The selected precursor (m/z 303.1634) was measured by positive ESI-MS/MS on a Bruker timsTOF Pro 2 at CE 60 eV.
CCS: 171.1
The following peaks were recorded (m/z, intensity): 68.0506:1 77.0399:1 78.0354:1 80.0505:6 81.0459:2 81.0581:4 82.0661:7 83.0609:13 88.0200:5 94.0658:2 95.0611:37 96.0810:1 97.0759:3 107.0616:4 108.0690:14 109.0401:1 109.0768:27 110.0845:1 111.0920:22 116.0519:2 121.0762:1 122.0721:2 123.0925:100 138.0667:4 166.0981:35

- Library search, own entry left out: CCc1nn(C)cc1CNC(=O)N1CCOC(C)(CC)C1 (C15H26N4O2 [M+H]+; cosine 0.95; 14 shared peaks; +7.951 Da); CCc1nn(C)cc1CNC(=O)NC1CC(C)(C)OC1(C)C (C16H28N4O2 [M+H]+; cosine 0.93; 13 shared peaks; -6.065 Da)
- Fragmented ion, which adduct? [M+H]+
- Give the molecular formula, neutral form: C13H20F2N4O2
- Formula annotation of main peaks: 138.0667 C6H8N3O+; 111.0920 C6H11N2+; 88.0200 C3H3FNO+; 83.0609 C4H7N2+; 82.0661 C5H8N+
- Notes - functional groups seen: urea; pyrrolidine; pyrazole
- Structure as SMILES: CCc1nn(C)cc1CNC(=O)N1CCC(OC(F)F)C1
- Assigned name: (3S)-3-(difluoromethoxy)-N-[(3-ethyl-1-methyl-1H-pyrazol-4-yl)methyl]pyrrolidine-1-carboxamide
